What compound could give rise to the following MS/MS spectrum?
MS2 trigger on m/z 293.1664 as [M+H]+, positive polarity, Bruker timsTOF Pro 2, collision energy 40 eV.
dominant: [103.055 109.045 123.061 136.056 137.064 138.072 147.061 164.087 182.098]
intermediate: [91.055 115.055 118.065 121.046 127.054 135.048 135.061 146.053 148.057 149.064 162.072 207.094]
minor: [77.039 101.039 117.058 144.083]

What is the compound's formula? C16H21FN2O2
Compound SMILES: O=C(NC1CCCC1)N1CCOC(c2ccc(F)cc2)C1
